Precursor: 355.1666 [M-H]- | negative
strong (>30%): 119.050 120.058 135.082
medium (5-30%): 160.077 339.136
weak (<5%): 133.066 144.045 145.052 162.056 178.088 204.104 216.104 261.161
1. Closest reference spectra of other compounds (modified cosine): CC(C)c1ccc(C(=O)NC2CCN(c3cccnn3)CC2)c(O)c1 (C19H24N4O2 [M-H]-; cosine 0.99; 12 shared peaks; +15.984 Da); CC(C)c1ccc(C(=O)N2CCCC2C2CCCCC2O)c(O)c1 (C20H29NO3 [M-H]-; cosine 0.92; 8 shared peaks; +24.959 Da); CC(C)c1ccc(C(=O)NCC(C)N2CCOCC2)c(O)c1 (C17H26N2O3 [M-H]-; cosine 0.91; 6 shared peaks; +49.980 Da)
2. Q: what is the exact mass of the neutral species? 356.1736
3. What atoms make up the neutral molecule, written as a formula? C20H24N2O4
4. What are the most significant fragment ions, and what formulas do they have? 339.136 C19H19N2O4-; 160.077 C10H10NO-; 135.082 C9H11O-; 133.066 C9H9O-; 120.058 C8H8O-; 119.050 C8H7O-
5. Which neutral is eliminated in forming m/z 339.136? CH4
6. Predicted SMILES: CC(C)c1ccc(C(=O)NC2CCN(C(=O)c3ccco3)CC2)c(O)c1
7. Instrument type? Bruker timsTOF Pro 2
8. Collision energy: 60 eV
9. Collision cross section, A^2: 197.3
